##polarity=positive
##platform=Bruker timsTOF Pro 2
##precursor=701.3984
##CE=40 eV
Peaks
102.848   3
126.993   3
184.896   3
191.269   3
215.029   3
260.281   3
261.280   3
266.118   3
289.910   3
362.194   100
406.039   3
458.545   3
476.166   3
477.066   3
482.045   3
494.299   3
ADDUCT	[2M+Na]+
FORMULA	C19H25N5O
GROUPS	amide; tertiary amine; benzene ring; piperidine
SMILES	Cc1nnc2n1CCN(C(C(=O)N1CCCCC1)c1ccccc1)C2
